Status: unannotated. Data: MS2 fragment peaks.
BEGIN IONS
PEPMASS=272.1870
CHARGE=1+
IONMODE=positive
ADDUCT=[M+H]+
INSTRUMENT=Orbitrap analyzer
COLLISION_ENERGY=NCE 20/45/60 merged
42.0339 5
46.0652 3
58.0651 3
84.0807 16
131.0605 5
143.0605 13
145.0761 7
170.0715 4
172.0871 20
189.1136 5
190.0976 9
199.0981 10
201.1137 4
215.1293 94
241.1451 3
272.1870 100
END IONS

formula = C15H21N5
smiles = CN1CCN(c2nc(N(C)C)c3ccccc3n2)CC1
